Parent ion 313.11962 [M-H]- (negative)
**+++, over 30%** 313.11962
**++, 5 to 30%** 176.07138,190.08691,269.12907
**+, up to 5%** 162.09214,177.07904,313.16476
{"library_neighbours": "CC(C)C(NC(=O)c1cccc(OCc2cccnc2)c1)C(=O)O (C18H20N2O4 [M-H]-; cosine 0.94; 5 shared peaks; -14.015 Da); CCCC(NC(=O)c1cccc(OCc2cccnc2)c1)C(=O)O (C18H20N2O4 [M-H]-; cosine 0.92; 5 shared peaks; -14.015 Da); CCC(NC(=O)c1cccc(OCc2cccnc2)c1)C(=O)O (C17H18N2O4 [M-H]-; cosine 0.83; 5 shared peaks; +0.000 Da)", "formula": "C17H18N2O4", "fragments": "269.12907 C16H17N2O2-, 190.08691 C11H12NO2-, 177.07904 C10H11NO2-, 176.07138 C10H10NO2-", "rdbe": "10", "smiles": "CC(C)(NC(=O)c1cccc(OCc2cccnc2)c1)C(=O)O", "instrument": "Orbitrap ID-X", "collision_energy": "NCE 20"}
